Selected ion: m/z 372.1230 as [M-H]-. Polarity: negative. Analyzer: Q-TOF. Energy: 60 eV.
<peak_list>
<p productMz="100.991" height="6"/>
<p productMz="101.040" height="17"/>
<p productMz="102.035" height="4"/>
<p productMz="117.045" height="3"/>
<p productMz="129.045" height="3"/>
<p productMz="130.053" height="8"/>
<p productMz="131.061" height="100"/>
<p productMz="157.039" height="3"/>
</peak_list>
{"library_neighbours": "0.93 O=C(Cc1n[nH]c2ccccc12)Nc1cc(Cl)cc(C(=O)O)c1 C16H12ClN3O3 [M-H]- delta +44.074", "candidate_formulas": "C18H20ClN5O2 (-0.7 ppm), C24H15N5 (-6.6 ppm), C12H20FN9S2 (+9.6 ppm); 94 CHNOPSFCl formulas within 10 ppm", "formula": "C18H20ClN5O2", "precursor_ion": "C18H19ClN5O2-", "fragments": "131.061 C8H7N2-; 130.053 C8H6N2-; 117.045 C7H5N2-; 102.035 C7H4N-; 100.991 C3H2ClN2-", "rdbe": "11", "smiles": "O=C(Cc1n[nH]c2ccccc12)NC1CC(Cn2cc(Cl)cn2)CC1O"}
